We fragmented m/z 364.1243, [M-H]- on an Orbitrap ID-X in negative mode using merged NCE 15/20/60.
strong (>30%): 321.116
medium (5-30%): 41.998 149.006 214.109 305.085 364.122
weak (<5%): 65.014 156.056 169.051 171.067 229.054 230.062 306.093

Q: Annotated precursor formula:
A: C19H18N5OS-
Q: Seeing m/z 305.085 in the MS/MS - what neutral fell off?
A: C2H5NO
Q: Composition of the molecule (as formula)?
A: C19H19N5OS
Q: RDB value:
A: 13
Q: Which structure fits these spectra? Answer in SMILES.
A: CCc1c(C#N)c(SC(C(N)=O)c2ccccc2)nc(N(C)C)c1C#N
